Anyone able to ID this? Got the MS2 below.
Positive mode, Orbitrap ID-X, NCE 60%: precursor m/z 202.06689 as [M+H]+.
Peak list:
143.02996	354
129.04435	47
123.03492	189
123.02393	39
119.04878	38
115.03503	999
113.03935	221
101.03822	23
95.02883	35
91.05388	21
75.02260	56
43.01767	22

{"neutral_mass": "201.0601", "fragments": "115.03503 C6H5F2+; 95.02883 C6H4F+; 75.02260 C6H3+", "diagnostic_ions": "91.05388 = benzyl/tropylium", "formula": "C9H9F2NO2", "rdbe": "5", "smiles": "NC(CC(=O)O)c1ccc(F)cc1F"}
